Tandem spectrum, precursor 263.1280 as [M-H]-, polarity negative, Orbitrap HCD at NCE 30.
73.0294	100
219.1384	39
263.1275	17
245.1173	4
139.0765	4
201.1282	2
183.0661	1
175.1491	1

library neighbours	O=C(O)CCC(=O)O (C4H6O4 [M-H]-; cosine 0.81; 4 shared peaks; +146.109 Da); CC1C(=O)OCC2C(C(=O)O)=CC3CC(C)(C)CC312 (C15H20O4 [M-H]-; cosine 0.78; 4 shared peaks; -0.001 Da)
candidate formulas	C9H21N4O3P (+0.6 ppm), C16H21FS (+1.8 ppm), C8H17FN6O3 (+2.5 ppm), C15H20O4 (-3.3 ppm); 6 CHNOPSFCl formulas within 5 ppm
formula	C15H20O4
fragments	245.1173 C15H17O3-; 219.1384 C14H19O2-; 73.0294 C3H5O2-
rdbe	6
class	Prenol lipids / Terpene lactones
smiles	CC1=CC2OC(=O)C(C)C2CCC(C(=O)O)=CCC1
